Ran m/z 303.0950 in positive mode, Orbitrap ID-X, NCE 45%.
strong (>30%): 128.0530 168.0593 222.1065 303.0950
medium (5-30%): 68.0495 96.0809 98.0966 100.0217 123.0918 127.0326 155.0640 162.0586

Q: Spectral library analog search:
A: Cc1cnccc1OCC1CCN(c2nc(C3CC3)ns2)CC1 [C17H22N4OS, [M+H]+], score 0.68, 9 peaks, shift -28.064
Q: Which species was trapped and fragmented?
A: [M+H]+
Q: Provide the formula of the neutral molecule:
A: C11H18N4O2S2
Q: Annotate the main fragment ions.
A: 222.1065 C11H16N3S+; 168.0593 C7H10N3S+; 127.0326 C5H7N2S+; 100.0217 C4H6NS+; 98.0966 C6H12N+
Q: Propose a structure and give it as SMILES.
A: NS(=O)(=O)CC1CCCN(c2nc(C3CC3)ns2)C1
